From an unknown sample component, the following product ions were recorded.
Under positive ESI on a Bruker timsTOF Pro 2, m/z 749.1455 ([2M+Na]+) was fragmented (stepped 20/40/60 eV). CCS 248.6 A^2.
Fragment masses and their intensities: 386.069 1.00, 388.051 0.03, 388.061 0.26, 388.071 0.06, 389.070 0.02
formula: C17H15ClFN3O3
groups: amide; benzene ring; pyridine; aryl fluoride; aryl chloride
smiles: NC(=O)C1(NC(=O)c2cn(C3CC3)c3cc(Cl)c(F)cc3c2=O)CC1
